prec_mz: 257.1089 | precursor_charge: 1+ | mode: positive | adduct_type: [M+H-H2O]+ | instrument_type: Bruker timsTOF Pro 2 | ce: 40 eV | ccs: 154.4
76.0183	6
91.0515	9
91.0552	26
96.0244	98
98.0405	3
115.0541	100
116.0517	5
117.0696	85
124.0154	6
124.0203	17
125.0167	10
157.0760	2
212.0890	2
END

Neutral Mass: 274.1118
Precursor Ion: C15H14FN2O+
Fragments: 124.0203 C6H3FNO+, 117.0696 C9H9+, 115.0541 C9H7+, 98.0405 C5H5FN+, 96.0244 C5H3FN+, 76.0183 C5H2N+
Formula: C15H15FN2O2
Groups: amide; alcohol; benzene ring; pyridine; aryl fluoride
Smiles: O=C(NC(CO)Cc1ccccc1)c1cncc(F)c1
Name: 5-fluoro-N-(1-hydroxy-3-phenylpropan-2-yl)pyridine-3-carboxamide
